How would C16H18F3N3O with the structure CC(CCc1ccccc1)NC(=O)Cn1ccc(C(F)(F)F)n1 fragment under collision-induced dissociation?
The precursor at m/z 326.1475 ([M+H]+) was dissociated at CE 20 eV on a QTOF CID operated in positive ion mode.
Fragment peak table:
strong (>30%): 91.0544 194.0541
medium (5-30%): 326.1478 133.1015 149.0321
weak (<5%): 177.0274
